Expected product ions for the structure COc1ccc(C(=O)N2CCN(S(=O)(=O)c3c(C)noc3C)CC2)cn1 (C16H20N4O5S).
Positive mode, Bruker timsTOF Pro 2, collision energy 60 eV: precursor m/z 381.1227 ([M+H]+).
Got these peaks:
(68.050, 5%) "C4H6N+";(79.018, 5%) "C5H3O+";(80.050, 14%) "C5H6N+";(81.034, 5%) "C5H5O+";(85.076, 6%) "C4H9N2+";(93.021, 20%);(95.013, 59%);(108.045, 61%) "C6H6NO+";(109.053, 43%);(136.040, 100%) "C7H6NO2+";(149.035, 4%) "C7H5N2O2+";(163.051, 8%) "C8H7N2O2+"
Ion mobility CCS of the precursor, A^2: 187.5
